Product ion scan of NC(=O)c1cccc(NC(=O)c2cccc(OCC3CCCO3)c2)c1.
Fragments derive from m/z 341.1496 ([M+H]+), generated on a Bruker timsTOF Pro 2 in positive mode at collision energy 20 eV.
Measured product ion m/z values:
HIGH [above 30% of base peak]	296.092 [C17H14NO4+], 324.123 [C19H18NO4+]
MID [5-30%]	85.065 [C5H9O+], 161.097 [C11H13O+], 187.076 [C12H11O2+], 203.071 [C12H11O3+], 205.086 [C12H13O3+], 240.066 [C14H10NO3+], 242.081 [C14H12NO3+], 257.092 [C14H13N2O3+], 278.082 [C17H12NO3+], 280.097 [C17H14NO3+], 282.076 [C16H12NO4+], 306.113 [C19H16NO3+], 341.150 [C19H21N2O4+]
LOW [below 5%]	133.065 [C9H9O+]
